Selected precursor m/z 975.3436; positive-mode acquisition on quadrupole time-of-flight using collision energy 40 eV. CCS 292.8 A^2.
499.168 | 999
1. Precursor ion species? [2M+Na]+
2. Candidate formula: C27H28N2O4S
3. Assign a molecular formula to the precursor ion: C54H56N4NaO8S2+
